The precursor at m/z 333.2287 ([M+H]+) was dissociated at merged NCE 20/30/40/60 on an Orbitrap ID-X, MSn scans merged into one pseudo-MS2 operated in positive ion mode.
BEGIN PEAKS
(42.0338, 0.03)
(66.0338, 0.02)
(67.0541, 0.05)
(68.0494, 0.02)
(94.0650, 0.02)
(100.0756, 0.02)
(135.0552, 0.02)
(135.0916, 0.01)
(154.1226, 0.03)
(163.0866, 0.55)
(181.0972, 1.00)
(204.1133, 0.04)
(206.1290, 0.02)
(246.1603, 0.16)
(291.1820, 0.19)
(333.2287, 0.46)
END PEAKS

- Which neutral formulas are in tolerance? C18H28N4O2 (+0.6 ppm), C13H28F4N4O (+4.5 ppm), C17H32O6 (+4.6 ppm), C17H33ClN2O2 (-4.9 ppm); 9 CHNOPSFCl formulas within 5 ppm
- Which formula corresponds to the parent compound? C18H28N4O2
- Annotate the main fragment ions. 291.1820 C15H23N4O2+; 246.1603 C14H20N3O+; 204.1133 C11H14N3O+; 181.0972 C9H13N2O2+; 163.0866 C9H11N2O+; 67.0541 C5H7+
- Which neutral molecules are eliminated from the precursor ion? C4H9NO (morpholine) to 246.1603
- Predicted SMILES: O=C(c1nn(C)c2c1CCCC2)N1CC(C)C(N2CCOCC2)C1
